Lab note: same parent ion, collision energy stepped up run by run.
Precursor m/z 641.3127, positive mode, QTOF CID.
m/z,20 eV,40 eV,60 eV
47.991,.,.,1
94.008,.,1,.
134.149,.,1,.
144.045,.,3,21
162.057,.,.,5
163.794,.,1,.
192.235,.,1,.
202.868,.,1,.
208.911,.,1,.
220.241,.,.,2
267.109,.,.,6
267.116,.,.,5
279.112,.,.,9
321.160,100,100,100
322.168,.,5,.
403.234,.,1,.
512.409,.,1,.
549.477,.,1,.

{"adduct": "[2M+H]+", "fragments": "321.160 C20H21N2O2+; 144.045 C9H6NO+", "formula": "C20H20N2O2", "smiles": "COc1cccc2c1CCCCN2C(=O)c1cccc(CC#N)c1", "name": "2-[3-(6-methoxy-2,3,4,5-tetrahydro-1H-1-benzazepine-1-carbonyl)phenyl]acetonitrile"}
